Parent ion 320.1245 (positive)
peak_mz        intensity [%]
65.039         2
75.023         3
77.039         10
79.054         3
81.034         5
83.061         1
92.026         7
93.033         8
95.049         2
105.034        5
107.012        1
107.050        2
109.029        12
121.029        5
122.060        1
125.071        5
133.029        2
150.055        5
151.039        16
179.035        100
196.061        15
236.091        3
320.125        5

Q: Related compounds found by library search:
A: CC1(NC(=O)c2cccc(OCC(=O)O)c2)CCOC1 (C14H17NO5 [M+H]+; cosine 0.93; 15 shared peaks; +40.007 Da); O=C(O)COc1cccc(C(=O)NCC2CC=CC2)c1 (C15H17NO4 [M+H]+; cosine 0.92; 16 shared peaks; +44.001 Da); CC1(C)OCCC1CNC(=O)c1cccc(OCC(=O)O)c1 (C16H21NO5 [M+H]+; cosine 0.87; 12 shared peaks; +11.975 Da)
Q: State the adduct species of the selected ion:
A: [M+H]+
Q: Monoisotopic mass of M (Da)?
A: 319.1168
Q: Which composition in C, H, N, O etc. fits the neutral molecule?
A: C15H17N3O5
Q: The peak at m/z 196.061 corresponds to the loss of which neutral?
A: C6H8N2O
Q: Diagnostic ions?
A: 105.034 = benzoyl; 77.039 = phenyl
Q: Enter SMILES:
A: Cc1nc(C(C)(C)NC(=O)c2cccc(OCC(=O)O)c2)no1
Q: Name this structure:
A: 2-(3-{[2-(5-methyl-1,2,4-oxadiazol-3-yl)propan-2-yl]carbamoyl}phenoxy)acetic acid
Q: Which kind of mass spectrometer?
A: Bruker timsTOF Pro 2
Q: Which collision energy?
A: 20/40/60 eV combined
Q: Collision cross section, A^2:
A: 175.9
